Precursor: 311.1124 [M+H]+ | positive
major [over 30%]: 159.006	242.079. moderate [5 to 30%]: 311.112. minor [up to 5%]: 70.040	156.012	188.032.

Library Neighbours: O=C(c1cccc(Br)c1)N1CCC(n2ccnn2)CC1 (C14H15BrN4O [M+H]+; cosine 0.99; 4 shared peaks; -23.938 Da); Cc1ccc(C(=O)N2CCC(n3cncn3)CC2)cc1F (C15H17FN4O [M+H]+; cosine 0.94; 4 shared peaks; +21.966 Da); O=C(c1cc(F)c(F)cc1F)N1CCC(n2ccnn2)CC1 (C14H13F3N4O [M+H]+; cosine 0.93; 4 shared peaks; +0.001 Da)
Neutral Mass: 310.1041
Formula: C14H13F3N4O
Fragments: 242.079 C12H11F3NO+; 188.032 C8H5F3NO+; 159.006 C7H2F3O+
Groups: amide, benzene ring, piperidine, aryl fluoride
Smiles: O=C(c1ccc(F)c(F)c1F)N1CCC(n2ccnn2)CC1
Instrument: Bruker timsTOF Pro 2
Collision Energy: 20 eV
Ccs: 173.2
